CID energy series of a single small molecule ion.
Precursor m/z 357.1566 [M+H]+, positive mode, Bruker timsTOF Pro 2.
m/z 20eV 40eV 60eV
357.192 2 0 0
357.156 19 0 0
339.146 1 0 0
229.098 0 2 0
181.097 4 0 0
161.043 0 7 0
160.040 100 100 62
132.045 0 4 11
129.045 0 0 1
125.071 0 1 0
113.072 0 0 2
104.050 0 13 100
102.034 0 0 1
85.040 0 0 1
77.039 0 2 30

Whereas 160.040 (C9H6NO2+) is the most intense fragment under gentle conditions, 104.050 (C7H6N+) prevails under harsh ones.
Annotate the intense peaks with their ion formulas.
160.040 C9H6NO2+; 132.045 C8H6NO+; 104.050 C7H6N+; 77.039 C6H5+
Molecular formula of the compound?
C18H20N4O4
Top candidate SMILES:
CCn1cc(OC2COCC2NC(=O)c2ccc3nc(C)oc3c2)cn1
